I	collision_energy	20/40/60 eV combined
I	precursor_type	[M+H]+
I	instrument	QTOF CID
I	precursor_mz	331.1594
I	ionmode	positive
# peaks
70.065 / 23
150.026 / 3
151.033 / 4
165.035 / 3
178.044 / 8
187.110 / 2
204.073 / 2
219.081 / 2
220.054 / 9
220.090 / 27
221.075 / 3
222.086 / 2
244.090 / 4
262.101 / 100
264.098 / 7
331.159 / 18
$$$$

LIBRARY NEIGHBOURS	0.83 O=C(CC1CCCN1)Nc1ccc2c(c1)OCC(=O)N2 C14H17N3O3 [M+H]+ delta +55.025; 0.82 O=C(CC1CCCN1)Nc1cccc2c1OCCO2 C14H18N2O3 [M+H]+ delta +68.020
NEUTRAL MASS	330.1514
CANDIDATE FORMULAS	C17H22N4OS (+2.1 ppm), C16H24ClFN2O2 (+3.3 ppm), C11H22ClF3N6 (-7.7 ppm), C10H27N4O4PS (+9.3 ppm); 45 CHNOPSFCl formulas within 10 ppm
FORMULA	C17H22N4OS
PRECURSOR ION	C17H23N4OS+
SMILES	O=C(CC1CCCN1)Nc1ccc2nc(N3CCCC3)sc2c1
